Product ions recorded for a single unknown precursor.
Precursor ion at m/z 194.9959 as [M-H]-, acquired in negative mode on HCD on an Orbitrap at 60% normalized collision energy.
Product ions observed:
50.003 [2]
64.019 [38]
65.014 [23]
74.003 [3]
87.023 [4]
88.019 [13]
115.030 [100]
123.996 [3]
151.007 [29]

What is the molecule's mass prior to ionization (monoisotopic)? 196.0040. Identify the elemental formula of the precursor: C8H4ClN2O2-. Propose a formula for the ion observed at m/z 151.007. C7H4ClN2-. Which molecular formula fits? C8H5ClN2O2. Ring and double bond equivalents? 7. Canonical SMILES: O=C(O)c1n[nH]c2ccc(Cl)cc12.
